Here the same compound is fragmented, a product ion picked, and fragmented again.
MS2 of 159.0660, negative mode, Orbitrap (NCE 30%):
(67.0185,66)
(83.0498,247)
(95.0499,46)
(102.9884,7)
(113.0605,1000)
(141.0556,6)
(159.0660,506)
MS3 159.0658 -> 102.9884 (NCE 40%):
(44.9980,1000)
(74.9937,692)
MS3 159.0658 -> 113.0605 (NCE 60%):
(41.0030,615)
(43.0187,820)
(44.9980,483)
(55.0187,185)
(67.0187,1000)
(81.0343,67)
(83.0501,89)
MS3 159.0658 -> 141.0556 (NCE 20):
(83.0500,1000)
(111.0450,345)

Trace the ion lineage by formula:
C7H11O4- -(CH2O2)-> C6H9O2-
C7H11O4- -(H2O)-> C7H9O3-
{"adduct": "[M-H]-", "formula": "C7H12O4", "smiles": "O=C(O)C(O)C1CCOCC1", "name": "2-hydroxy-2-(oxan-4-yl)acetic acid"}
